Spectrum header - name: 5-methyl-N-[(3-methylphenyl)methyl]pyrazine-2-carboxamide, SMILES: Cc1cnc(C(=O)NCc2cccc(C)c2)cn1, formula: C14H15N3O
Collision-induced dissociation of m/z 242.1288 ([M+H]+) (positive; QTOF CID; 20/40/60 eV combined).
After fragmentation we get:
#1 (68.049,4)
#2 (77.038,18)
#3 (79.054,11)
#4 (91.054,3)
#5 (93.070,7)
#6 (95.061,100)
#7 (103.055,8)
#8 (105.070,47)
#9 (120.081,37)
#10 (123.055,8)
#11 (214.133,4)
#12 (242.129,59)
